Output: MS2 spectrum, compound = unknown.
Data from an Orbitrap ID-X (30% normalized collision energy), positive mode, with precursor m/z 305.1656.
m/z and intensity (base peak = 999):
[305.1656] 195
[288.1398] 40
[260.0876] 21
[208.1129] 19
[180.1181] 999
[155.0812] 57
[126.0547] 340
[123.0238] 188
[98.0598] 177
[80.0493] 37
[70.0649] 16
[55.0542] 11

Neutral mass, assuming [M+H]+: 305.1656 - 1.0073 = 304.1583 Da.
Candidates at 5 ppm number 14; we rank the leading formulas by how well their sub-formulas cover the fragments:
C17H21FN2O2 -1.3 ppm, 99%
C10H18F2N8O +3.8 ppm, 76%
C8H23F2N6O2P -1.6 ppm, 57%
C12H22ClFN6 +1.6 ppm, 56%
C7H19F3N8O2 +0.1 ppm, 55%
C17H21FN2O2 accounts for m/z 126.0547 as C6H8NO2+, something the runner-up C10H18F2N8O cannot do.
Best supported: C17H21FN2O2, mass error -1.3 ppm, RDBE 8.
Identify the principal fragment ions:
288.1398 C17H19FNO2+, loss of ammonia (H3N)
180.1181 C11H15FN+, loss of C6H7NO2
155.0812 C7H11N2O2+, loss of C10H11F
126.0547 C6H8NO2+, loss of C11H14FN
98.0598 C5H8NO+, loss of C12H14FNO
So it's O=C1CC(C(=O)N2CCC(Cc3ccc(F)cc3)C2)CCN1, which fits C17H21FN2O2.
No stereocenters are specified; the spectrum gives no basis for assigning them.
